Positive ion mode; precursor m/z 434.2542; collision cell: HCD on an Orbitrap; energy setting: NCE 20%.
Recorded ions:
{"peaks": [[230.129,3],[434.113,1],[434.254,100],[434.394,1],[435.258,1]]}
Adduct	[M+H]+
Formula	C25H31N5O2
Fragments	230.129 C13H16N3O+
Groups	amide, ketone, aniline nitrogen, benzene ring, piperidine, piperazine
Smiles	C1CN(c2ccc(C(C)=O)cc2)CCN1C(=O)C1CCN(c2cc3c(nn2)CCC3)CC1
